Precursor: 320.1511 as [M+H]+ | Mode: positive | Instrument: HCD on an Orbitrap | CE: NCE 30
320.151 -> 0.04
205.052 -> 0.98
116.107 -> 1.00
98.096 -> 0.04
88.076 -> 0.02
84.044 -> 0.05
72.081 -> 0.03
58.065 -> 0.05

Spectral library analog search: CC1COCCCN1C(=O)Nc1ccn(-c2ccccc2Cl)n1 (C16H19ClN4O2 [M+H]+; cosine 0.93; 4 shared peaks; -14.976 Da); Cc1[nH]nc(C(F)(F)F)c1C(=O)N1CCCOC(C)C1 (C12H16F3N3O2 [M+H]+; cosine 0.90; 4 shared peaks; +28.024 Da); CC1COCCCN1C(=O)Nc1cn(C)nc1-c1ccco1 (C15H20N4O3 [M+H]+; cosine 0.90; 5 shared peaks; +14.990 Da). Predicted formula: C15H18FN5O2. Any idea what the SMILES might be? CC1COCCCN1C(=O)Nc1ccn(-c2ncccc2F)n1.
